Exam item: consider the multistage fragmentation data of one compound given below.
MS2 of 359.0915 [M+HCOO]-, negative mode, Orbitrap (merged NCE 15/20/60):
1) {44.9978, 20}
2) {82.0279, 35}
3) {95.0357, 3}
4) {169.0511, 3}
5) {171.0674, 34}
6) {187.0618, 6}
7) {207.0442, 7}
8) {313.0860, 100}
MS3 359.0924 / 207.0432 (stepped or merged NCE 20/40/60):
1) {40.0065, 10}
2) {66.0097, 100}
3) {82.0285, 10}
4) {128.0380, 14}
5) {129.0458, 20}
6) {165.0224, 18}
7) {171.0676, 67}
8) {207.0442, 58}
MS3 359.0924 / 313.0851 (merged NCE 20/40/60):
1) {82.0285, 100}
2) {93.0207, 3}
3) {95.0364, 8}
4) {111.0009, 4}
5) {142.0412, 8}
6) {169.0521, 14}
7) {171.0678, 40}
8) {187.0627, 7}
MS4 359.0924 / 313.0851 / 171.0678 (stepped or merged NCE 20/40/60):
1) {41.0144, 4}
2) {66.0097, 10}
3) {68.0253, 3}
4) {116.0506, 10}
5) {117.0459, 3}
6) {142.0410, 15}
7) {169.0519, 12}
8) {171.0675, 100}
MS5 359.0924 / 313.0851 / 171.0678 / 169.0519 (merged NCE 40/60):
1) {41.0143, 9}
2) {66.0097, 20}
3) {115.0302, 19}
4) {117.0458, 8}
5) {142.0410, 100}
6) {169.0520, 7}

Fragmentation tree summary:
C17H16ClN4O3-, minus CH2O2 gives C16H14ClN4O-, minus C7H7ClO gives C9H7N4-, minus H2 gives C9H5N4-
Top-ranked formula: C16H15ClN4O. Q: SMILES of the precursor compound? Clc1cccc(COc2ccccc2CNc2ncn[nH]2)c1.
